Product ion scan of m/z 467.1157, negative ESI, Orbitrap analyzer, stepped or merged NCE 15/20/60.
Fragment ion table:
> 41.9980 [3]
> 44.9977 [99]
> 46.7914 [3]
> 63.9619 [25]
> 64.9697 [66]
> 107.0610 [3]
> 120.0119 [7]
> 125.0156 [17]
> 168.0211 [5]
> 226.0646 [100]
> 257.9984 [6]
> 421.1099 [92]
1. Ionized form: [M+HCOO]-
2. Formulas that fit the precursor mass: C19H23ClN4O3S (-1.0 ppm), C13H22ClF3N4O6 (-1.2 ppm), C15H21F2N4O6P (+1.9 ppm); 119 CHNOPSFCl formulas within 5 ppm
3. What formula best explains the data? C19H23ClN4O3S
4. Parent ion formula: C20H24ClN4O5S-
5. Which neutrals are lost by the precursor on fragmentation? CH2O2 (formic acid from the adduct) to 421.1099
6. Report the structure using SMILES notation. O=C(Cc1ccccc1Cl)NCCS(=O)(=O)N1CCN(c2ccccn2)CC1
